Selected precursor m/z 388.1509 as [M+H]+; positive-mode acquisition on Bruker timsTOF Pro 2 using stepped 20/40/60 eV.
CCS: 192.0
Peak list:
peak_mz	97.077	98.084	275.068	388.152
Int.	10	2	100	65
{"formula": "C17H23F2N3O3S", "groups": "amide, tertiary amine, sulfonamide, benzene ring, piperidine, piperazine, aryl fluoride", "smiles": "O=C(CN1CCN(S(=O)(=O)c2cc(F)ccc2F)CC1)N1CCCCC1"}
